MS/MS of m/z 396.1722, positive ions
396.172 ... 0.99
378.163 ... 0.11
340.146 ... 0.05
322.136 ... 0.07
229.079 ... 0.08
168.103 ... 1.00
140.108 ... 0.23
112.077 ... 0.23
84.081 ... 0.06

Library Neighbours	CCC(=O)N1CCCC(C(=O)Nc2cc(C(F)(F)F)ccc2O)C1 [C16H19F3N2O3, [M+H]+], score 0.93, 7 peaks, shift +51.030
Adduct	[M+H]+
Candidate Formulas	C24H26ClNO2 (-0.7 ppm), C22H22FN3O3 (+1.0 ppm), C15H27FN3O6P (+7.0 ppm), C15H29ClF3NO5 (-9.4 ppm); 103 CHNOPSFCl formulas within 10 ppm
Formula	C22H22FN3O3
Rdbe	13
Groups	amide; benzene ring; piperidine; aryl fluoride
Smiles	CCC(=O)N1CCCC(C(=O)Nc2ccc3nc(-c4ccc(F)cc4)oc3c2)C1
Instrument	Bruker timsTOF Pro 2
Collision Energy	20 eV
Ccs	200.6
